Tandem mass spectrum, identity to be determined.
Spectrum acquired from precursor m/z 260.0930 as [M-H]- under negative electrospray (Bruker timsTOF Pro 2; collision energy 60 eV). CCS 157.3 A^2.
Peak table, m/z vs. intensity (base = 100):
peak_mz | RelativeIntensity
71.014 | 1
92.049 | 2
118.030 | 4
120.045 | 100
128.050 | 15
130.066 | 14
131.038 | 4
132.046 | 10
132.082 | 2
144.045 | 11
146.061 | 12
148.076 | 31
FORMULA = C14H15NO4
NAME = rac-(1R,2R)-2-(8-hydroxy-1,2,3,4-tetrahydroquinoline-1-carbonyl)cyclopropane-1-carboxylic acid
SMILES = O=C(O)C1CC1C(=O)N1CCCc2cccc(O)c21
